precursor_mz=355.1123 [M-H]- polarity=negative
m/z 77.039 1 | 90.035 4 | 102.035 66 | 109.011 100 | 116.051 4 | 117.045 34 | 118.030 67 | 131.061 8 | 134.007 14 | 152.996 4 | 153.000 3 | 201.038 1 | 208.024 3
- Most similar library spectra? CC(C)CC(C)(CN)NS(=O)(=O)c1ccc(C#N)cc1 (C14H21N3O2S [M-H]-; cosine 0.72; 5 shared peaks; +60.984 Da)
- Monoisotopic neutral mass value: 356.1195
- Formula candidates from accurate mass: C19H20N2O3S (+0.3 ppm), C11H22ClFN6O2S (-0.5 ppm), C20H13FN6 (+2.8 ppm), C16H21FN2O4S (-2.9 ppm), C17H17FN6S (-6.6 ppm); 96 CHNOPSFCl formulas within 10 ppm
- Chemical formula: C19H20N2O3S
- double_bond_equivalents: 11
- Enter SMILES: COCC(C)(O)CNC(=O)c1ccccc1Sc1ccccc1C#N
- Instrument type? Bruker timsTOF Pro 2
- Collision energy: 60 eV
- CCS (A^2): 190.4
